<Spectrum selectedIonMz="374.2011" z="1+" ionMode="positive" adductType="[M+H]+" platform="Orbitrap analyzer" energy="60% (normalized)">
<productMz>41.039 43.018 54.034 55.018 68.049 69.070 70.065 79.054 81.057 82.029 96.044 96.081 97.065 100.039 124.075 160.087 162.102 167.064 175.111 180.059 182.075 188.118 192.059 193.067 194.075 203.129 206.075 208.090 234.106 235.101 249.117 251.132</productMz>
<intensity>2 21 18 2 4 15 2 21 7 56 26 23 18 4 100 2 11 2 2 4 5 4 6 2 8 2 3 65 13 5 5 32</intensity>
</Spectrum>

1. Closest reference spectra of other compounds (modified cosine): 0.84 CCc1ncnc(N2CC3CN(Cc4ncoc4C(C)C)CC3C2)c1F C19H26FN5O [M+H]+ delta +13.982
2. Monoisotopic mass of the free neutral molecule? 373.1936
3. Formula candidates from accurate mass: C20H33Cl2NO (-0.3 ppm), C19H27N5OS (+0.5 ppm), C17H29FN3O3P (+2.1 ppm), C16H28FN5O2S (-2.5 ppm), C16H33F2NO2S2 (+4.7 ppm); 27 CHNOPSFCl formulas within 5 ppm
4. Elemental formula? C19H27N5OS
5. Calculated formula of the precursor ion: C19H28N5OS+
6. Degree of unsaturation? 9
7. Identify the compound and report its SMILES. CSc1nc(C2CC2)cc(N2CCN(Cc3ncoc3C(C)C)CC2)n1
